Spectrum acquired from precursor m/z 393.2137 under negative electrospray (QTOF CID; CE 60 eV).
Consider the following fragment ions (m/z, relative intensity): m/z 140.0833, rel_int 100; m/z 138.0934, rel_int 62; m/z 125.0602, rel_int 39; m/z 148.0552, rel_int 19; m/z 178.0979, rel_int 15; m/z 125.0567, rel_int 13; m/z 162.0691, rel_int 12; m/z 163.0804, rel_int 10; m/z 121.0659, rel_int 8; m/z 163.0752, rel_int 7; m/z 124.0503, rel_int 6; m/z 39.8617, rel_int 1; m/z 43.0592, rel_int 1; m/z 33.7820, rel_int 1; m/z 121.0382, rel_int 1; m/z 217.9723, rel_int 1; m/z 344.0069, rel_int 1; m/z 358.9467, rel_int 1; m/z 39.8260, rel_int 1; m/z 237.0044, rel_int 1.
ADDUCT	[M+HCOO]-
FRAGMENTS	178.0979 C9H12N3O-; 162.0691 C8H8N3O-; 140.0833 C6H10N3O-; 138.0934 C8H12NO-; 125.0602 C7H9O2-
FORMULA	C18H28N4O3
RDBE	7
GROUPS	amide; alcohol
SMILES	Cn1nc(C2CC(O)C(CNC(=O)CC3=CCCCC3)C2)n(C)c1=O
